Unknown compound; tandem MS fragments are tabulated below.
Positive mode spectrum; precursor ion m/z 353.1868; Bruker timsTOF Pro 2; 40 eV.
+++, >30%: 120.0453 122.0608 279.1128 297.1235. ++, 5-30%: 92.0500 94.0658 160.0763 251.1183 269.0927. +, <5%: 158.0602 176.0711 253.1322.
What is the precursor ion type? [M+H]+. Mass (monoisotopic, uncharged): 352.1787. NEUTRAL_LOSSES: C4H8 (butene) to 297.1235. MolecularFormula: C21H24N2O3. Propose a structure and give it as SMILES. CC(C)(C)OC(=O)c1ccc2c(c1)CCCN2C(=O)c1ccc(C)nc1.
